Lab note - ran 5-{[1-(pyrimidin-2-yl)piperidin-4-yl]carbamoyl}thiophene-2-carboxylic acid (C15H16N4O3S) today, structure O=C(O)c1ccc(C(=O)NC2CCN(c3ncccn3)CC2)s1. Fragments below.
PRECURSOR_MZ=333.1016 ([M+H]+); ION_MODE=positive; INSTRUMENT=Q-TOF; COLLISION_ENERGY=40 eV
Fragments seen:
strong (>30%): 108.0564 134.0719 154.9806 162.1036
medium (5-30%): 110.9905
CCS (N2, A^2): 178.4
